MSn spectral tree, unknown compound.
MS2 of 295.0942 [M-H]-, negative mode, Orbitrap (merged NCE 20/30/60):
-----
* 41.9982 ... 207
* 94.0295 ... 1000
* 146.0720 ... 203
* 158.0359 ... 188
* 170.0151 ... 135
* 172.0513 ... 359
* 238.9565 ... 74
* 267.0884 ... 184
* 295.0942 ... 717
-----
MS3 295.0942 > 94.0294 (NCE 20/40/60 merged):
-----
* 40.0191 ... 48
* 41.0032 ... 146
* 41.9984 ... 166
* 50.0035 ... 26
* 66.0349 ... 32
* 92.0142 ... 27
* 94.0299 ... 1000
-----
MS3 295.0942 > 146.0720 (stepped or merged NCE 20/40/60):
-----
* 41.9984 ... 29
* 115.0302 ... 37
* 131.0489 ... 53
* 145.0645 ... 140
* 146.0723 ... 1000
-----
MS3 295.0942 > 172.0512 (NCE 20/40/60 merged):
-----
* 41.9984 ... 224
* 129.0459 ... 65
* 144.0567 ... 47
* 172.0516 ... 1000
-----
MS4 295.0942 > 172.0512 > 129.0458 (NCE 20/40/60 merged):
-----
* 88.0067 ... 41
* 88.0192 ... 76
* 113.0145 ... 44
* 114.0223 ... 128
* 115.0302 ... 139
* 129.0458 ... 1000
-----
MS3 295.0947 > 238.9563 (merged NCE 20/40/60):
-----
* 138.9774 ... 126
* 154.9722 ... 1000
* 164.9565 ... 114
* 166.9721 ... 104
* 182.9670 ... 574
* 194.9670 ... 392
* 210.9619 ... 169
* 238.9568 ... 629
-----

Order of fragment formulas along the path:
C14H11N6O2- -(C9H7N5O)-> C5H4NO-
Elemental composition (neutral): C14H12N6O2. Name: 6-hydroxy-N-[3-(5-methyl-1H-1,2,3,4-tetrazol-1-yl)phenyl]pyridine-3-carboxamide. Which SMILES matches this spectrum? Cc1nnnn1-c1cccc(NC(=O)c2ccc(=O)[nH]c2)c1.
